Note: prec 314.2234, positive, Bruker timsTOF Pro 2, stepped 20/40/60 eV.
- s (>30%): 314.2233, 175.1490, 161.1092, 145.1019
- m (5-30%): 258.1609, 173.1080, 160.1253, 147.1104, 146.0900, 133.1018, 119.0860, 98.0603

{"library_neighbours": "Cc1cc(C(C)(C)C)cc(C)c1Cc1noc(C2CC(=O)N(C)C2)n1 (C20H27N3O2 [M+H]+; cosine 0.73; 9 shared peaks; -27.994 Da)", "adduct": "[M+H]+", "neutral_mass": "313.2154", "formula": "C19H27N3O", "smiles": "Cc1cc(C(C)(C)C)cc(C)c1Cc1noc(C2CCNC2)n1"}
